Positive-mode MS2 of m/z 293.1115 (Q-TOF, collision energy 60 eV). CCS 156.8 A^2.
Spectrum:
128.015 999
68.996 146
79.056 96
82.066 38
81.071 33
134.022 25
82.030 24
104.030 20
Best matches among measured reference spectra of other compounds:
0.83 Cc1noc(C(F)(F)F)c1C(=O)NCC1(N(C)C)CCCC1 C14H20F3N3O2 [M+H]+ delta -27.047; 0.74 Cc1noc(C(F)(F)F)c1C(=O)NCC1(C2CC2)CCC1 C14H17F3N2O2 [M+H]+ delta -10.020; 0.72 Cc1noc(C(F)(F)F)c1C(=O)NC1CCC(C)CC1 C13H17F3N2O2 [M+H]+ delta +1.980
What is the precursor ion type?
[M+H]+
So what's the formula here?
C12H15F3N2O3
Q: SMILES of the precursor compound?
Cc1noc(C(F)(F)F)c1C(=O)NCC1(C)CCOC1
